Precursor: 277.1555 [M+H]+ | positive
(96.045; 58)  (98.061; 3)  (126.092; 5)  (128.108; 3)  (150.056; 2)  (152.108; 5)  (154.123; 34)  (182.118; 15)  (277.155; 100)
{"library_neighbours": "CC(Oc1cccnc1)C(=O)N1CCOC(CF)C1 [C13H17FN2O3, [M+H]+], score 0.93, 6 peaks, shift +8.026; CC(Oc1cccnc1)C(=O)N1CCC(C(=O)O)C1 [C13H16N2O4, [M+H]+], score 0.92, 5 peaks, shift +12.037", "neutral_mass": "276.1474", "candidate_formulas": "C13H25O4P (-3.0 ppm), C15H20N2O3 (+3.0 ppm), C13H17FN6 (-6.0 ppm), C8H17FN8O2 (+8.6 ppm); 14 CHNOPSFCl formulas within 10 ppm", "formula": "C15H20N2O3", "fragments": "182.118 C10H16NO2+, 154.123 C9H16NO+, 152.108 C9H14NO+, 126.092 C7H12NO+, 96.045 C5H6NO+", "smiles": "CC(Oc1cccnc1)C(=O)N1CCOCC1C1CC1", "name": "1-(3-cyclopropylmorpholin-4-yl)-2-(pyridin-3-yloxy)propan-1-one", "instrument": "Bruker timsTOF Pro 2", "collision_energy": "20 eV", "ccs": "167.9"}
